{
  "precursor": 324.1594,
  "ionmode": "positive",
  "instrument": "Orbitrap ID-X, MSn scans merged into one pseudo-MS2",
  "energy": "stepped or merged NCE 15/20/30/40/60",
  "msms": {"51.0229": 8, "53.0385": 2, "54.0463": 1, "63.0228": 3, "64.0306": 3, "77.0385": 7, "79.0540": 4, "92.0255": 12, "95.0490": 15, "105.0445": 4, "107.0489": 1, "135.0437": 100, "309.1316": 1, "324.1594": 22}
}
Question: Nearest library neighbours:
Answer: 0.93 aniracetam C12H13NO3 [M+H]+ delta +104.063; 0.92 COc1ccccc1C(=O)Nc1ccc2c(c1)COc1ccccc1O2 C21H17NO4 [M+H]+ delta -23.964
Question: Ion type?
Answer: [M+H]+
Question: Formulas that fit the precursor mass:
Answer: C20H21NO3 (-0.1 ppm), C13H27ClN3O2P (-2.5 ppm), C17H22FNO4 (-3.6 ppm), C15H21F4NO2 (+4.0 ppm); 18 CHNOPSFCl formulas within 5 ppm
Question: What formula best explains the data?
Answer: C20H21NO3
Question: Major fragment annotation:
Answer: 135.0437 C8H7O2+, 95.0490 C6H7O+, 92.0255 C6H4O+
